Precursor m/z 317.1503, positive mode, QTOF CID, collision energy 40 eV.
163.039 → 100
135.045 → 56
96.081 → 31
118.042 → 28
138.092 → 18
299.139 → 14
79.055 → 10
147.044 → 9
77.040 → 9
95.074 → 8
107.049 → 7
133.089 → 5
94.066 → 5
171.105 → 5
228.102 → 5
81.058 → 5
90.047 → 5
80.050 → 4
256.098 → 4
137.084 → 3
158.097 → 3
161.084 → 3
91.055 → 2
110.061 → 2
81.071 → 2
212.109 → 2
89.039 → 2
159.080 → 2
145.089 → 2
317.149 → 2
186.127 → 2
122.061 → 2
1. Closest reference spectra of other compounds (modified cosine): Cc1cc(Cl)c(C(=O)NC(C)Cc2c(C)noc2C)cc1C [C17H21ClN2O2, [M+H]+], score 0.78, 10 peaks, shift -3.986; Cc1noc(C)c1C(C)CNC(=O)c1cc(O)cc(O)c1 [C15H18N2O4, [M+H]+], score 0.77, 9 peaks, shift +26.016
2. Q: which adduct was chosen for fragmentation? [M+H]+
3. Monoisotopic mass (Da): 316.1423
4. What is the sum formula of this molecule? C17H20N2O4
5. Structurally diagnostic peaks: 77.040 = phenyl
6. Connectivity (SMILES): Cc1cc(C(=O)O)cc(C(=O)NC(C)Cc2c(C)noc2C)c1
